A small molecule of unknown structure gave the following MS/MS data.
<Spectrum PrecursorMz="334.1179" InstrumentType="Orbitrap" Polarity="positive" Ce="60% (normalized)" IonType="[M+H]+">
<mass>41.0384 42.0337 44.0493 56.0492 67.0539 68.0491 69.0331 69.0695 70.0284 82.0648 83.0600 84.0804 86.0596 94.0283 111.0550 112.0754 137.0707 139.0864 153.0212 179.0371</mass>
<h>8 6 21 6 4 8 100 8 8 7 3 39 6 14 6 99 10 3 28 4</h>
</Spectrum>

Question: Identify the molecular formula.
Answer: C14H16ClN7O
Question: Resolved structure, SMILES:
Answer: O=C(CCCn1cnnn1)NCCn1cnc2cc(Cl)ccc21
